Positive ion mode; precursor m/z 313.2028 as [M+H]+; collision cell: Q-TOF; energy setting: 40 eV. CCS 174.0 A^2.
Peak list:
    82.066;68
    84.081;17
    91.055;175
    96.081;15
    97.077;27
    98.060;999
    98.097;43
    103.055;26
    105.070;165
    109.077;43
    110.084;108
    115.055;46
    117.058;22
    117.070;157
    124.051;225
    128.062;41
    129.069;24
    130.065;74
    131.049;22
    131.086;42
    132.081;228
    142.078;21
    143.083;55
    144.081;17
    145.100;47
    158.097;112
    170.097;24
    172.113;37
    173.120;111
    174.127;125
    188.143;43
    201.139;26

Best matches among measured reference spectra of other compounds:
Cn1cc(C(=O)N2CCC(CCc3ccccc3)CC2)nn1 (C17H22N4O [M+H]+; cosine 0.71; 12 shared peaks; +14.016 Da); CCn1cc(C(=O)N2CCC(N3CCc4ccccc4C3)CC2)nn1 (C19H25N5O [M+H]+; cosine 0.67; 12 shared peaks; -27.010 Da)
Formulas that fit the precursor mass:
C18H24N4O (+1.6 ppm), C16H29N2O2P (-3.7 ppm), C13H30FN2O3P (-7.3 ppm), C14H30ClFN2O2 (-7.9 ppm), C12H29ClN4O3 (+8.7 ppm); 20 CHNOPSFCl formulas within 10 ppm
Which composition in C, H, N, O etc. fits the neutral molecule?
C18H24N4O
Give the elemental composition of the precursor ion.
C18H25N4O+
MS2 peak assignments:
132.081 C9H10N+, 124.051 C5H6N3O+, 91.055 C7H7+
Structural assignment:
Cn1nnc(C(=O)N2CCC(C)(C)C(c3ccccc3)C2)c1C
